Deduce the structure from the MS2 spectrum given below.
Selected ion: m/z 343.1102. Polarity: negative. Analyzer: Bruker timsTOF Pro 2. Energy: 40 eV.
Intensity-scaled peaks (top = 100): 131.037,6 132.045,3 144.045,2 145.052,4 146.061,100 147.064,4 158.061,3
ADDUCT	[M-H]-
NEUTRAL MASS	344.1195
PRECURSOR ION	C18H19N2O3S-
FRAGMENTS	146.061 C9H8NO-, 145.052 C9H7NO-, 131.037 C8H5NO-
FORMULA	C18H20N2O3S
RDBE	10
GROUPS	sulfonamide, benzene ring
NAME	N-[2-(4-methyl-1,3-benzoxazol-2-yl)ethyl]-2-phenylethane-1-sulfonamide
SMILES	Cc1cccc2oc(CCNS(=O)(=O)CCc3ccccc3)nc12
